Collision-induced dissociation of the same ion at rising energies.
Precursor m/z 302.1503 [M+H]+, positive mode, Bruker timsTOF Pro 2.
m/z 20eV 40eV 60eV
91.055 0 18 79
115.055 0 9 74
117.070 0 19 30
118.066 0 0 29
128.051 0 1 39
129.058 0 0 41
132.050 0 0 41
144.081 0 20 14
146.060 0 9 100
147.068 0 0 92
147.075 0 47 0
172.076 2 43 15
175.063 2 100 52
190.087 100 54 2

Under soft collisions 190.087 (C11H12NO2+) leads; under hard collisions 146.060 (C9H8NO+) leads.
fragments: 190.087 C11H12NO2+; 175.063 C10H9NO2+; 172.076 C11H10NO+; 147.068 C9H9NO+; 146.060 C9H8NO+; 144.081 C10H10N+; 129.058 C9H7N+; 128.051 C9H6N+
formula: C16H19N3O3
smiles: c1(OC)cccc2c1CCN(C(=O)Nc1c(C)noc1C)C2
name: N-(3,5-dimethyl-1,2-oxazol-4-yl)-5-methoxy-1,2,3,4-tetrahydroisoquinoline-2-carboxamide
